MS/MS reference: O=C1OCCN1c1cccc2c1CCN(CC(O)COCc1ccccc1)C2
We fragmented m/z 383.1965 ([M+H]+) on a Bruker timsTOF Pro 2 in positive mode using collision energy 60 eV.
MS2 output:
91.055|100.0 = C7H7+,130.066|13.7 = C9H8N+,158.096|12.9 = C11H12N+,202.087|9.8 = C12H12NO2+,
215.082|9.4 = C12H11N2O2+,231.113|7.9 = C13H15N2O2+,143.074|7.3 = C10H9N+,115.055|7.0 = C9H7+,
144.080|5.4 = C10H10N+,116.062|4.7 = C9H8+,156.081|4.7 = C11H10N+,117.070|4.0 = C9H9+,
131.073|3.8 = C9H9N+,217.097|3.7 = C12H13N2O2+,171.092|3.2 = C11H11N2+,129.070|2.9 = C10H9+
